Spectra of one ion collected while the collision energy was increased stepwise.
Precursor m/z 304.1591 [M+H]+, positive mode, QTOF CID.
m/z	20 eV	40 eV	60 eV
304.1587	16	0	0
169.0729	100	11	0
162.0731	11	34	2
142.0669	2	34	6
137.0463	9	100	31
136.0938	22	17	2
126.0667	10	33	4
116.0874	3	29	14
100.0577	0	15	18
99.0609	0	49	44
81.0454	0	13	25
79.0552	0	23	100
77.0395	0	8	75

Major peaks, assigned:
169.0729 C6H9N4O2+, 162.0731 C7H10F2NO+, 137.0463 C5H5N4O+, 136.0938 C6H12F2N+, 126.0667 C5H8N3O+, 116.0874 C6H11FN+, 100.0577 C5H7FN+, 99.0609 C6H8F+
Formula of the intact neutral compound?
C12H19F2N5O2
Proposed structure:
COCc1nnc(CNC(=O)N2CCC(F)(F)C(C)C2)[nH]1
Which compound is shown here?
4,4-difluoro-N-{[5-(methoxymethyl)-4H-1,2,4-triazol-3-yl]methyl}-3-methylpiperidine-1-carboxamide
